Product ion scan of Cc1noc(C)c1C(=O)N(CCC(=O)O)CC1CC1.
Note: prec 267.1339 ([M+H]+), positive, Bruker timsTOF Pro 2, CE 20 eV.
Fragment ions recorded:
strong (>30%): 124.040 267.135
medium (5-30%): 82.029 84.081 153.067 195.077 207.114 213.088 249.124
weak (<5%): 126.092 142.051
Collision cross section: 158.3
